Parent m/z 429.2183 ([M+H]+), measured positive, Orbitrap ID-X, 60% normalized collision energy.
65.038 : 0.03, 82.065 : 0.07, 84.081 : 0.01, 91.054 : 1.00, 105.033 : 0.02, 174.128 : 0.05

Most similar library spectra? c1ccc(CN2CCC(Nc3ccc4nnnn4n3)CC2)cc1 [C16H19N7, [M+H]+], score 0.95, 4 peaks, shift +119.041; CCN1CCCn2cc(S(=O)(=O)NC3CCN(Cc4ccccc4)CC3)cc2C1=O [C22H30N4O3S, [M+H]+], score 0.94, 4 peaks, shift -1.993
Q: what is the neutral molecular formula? C27H28N2O3
Ontology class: Benzenoids > Benzene and substituted derivatives > Benzophenones
Identify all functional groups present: amide; ketone; tertiary amine; benzene ring; piperidine
Structure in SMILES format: C(Oc1ccc(C(=O)c2ccccc2)cc1)C(=O)NC1CCN(Cc2ccccc2)CC1
Any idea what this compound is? AdipoRon
